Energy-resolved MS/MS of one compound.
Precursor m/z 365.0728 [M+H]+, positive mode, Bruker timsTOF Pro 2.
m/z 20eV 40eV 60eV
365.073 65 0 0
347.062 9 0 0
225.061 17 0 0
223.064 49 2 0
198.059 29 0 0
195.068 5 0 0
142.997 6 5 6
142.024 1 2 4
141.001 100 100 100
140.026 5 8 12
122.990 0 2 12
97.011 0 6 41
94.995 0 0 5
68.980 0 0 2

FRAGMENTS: 223.064 C11H12ClN2O+; 198.059 C9H12NO2S+; 141.001 C6H5O2S+; 140.026 C7H7ClN+; 122.990 C6H3OS+; 97.011 C5H5S+
FORMULA: C17H17ClN2O3S
SMILES: N(C)(Cc1csc(C(=O)O)c1)C1CCN(c2ccccc2Cl)C1=O
